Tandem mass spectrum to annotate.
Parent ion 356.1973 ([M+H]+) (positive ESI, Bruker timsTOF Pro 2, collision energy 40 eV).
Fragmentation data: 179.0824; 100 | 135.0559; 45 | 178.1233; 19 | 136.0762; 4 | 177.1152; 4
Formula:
C20H25N3O3
Predicted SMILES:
COc1ccc2c(c1)CCCCN2C(=O)c1n[nH]c2c1CC(C)OC2C
